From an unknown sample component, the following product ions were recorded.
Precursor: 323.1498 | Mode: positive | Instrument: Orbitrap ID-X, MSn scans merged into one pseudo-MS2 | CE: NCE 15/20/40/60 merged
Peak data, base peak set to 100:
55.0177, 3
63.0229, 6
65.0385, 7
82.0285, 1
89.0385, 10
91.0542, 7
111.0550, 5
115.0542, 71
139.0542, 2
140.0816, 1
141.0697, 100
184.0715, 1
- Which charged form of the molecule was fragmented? [M+H]+
- Formula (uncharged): C18H18N4O2
- Molecular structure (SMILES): C1C(c2nc(C)no2)CN1C(=O)NCc1cccc2ccccc12
